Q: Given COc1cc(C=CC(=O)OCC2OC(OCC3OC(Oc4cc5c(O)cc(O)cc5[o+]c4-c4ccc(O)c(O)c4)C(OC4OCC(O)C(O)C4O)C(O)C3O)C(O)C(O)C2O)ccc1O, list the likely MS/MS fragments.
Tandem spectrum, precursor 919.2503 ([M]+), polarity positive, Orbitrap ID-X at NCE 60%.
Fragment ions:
137.0234 [0.035]; 145.0284 [0.027] [C9H5O2+]; 213.0546 [0.054] [C13H9O3+]; 241.0492 [0.029] [C14H9O4+]; 287.0555 [1.000] [C15H11O6+]
